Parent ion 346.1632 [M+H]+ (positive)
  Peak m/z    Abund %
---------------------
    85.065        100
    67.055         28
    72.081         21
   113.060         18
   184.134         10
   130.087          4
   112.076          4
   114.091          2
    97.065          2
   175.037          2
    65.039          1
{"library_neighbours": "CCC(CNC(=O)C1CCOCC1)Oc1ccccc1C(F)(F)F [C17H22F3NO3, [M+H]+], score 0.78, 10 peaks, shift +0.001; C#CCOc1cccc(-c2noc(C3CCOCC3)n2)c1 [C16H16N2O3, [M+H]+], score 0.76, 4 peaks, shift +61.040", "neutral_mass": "345.1552", "formula": "C17H22F3NO3", "smiles": "C(F)(F)(F)c1cccc(OC(CC)CNC(=O)C2CCOCC2)c1", "name": "N-{2-[3-(trifluoromethyl)phenoxy]butyl}oxane-4-carboxamide", "instrument": "Bruker timsTOF Pro 2", "collision_energy": "40 eV", "ccs": "178.6"}
